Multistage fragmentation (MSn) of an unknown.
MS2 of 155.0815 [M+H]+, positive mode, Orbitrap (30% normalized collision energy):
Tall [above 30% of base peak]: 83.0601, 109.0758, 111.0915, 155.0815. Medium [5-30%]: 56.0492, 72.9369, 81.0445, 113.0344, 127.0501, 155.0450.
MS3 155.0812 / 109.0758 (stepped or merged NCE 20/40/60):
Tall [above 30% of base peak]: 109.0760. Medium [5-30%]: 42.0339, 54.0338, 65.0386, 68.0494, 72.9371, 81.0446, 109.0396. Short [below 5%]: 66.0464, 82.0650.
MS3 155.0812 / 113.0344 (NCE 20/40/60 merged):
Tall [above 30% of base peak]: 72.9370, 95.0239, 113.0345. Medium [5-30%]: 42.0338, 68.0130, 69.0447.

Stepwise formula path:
C7H11N2O2+, minus CH2O2 gives C6H9N2+
C7H11N2O2+, minus C3H6 gives C4H5N2O2+
1. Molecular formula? C7H10N2O2
2. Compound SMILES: CC(C)n1ccnc1C(=O)O
